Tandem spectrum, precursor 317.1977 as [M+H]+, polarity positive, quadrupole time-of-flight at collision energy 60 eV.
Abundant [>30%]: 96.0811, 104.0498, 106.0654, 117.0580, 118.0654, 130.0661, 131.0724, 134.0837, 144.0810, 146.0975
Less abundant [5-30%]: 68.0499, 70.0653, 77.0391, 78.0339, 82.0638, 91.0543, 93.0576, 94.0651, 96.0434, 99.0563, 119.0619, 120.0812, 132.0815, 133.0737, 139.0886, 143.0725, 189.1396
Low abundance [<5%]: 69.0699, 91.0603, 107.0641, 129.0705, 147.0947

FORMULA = C17H24N4O2
SMILES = CC(C(=O)NC(=O)NC1CC1)N1CCC(Nc2ccccc2)C1
NAME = 3-cyclopropyl-1-{2-[3-(phenylamino)pyrrolidin-1-yl]propanoyl}urea
